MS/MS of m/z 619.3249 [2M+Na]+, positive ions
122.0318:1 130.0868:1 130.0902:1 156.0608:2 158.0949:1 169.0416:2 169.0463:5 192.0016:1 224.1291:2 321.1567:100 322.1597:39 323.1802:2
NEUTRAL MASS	298.1681
FORMULA	C18H22N2O2
SMILES	O=C(CCc1ccc2[nH]ccc2c1)N1CC(C2CCOC2)C1
INSTRUMENT	Bruker timsTOF Pro 2
COLLISION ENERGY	60 eV
CCS	241.4
